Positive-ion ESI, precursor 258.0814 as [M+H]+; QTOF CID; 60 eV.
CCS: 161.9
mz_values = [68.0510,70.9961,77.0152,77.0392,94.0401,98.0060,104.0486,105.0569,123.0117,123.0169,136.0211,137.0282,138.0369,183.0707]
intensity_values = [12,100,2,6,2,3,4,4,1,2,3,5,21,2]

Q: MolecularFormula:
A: C12H11N5S
Q: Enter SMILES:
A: N#Cc1cncnc1NCc1csc(C2CC2)n1
